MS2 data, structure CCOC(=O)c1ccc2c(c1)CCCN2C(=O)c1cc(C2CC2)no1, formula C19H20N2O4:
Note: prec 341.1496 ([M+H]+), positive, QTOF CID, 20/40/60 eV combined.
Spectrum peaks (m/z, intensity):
strong (>30%): 341.1507
medium (5-30%): 80.0496 108.0447 117.0573 118.0653 132.0449 132.0811 142.0655 160.0763 176.0347 269.1284 295.1077
weak (<5%): 115.0546 130.0657 204.0661 206.1178
